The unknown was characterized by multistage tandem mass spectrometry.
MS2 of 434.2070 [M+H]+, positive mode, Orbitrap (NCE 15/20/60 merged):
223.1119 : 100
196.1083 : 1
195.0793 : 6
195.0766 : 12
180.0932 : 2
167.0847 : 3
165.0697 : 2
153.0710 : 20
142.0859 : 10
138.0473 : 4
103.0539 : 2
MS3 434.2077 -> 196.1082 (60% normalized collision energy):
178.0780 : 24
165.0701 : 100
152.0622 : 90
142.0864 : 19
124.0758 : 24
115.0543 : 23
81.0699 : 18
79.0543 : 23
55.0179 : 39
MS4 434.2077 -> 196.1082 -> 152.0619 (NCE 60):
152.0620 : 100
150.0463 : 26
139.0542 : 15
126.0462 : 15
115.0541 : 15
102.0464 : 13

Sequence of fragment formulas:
C25H28N3O4+ -(C16H14O2)-> C9H14N3O2+
1. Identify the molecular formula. C25H27N3O4
2. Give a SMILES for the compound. CC1Cc2cc(-c3ccc(CNC(=O)C4CCC5(CC4)NC(=O)NC5=O)cc3)ccc2O1
